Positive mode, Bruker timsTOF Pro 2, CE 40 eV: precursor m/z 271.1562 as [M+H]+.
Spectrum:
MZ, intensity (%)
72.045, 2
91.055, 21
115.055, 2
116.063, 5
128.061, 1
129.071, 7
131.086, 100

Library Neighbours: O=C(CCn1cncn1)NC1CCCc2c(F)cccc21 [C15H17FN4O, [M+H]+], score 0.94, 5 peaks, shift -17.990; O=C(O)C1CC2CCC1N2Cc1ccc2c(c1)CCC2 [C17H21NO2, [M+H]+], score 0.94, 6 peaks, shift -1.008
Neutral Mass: 270.1481
Formula: C15H18N4O
Precursor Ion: C15H19N4O+
Fragments: 131.086 C10H11+, 129.071 C10H9+, 116.063 C9H8+, 91.055 C7H7+
Smiles: O=C(CCn1ccnn1)NC1CCc2ccccc2C1
Name: N-(1,2,3,4-tetrahydronaphthalen-2-yl)-3-(1H-1,2,3-triazol-1-yl)propanamide
